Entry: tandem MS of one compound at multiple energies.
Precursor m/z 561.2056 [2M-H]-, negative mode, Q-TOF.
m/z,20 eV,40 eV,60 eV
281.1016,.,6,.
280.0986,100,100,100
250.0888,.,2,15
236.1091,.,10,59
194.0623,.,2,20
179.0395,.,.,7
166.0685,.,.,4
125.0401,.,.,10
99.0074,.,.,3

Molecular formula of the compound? C14H16FNO4
What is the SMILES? COc1ccc(C(C)N2CC(C(=O)O)CC2=O)cc1F
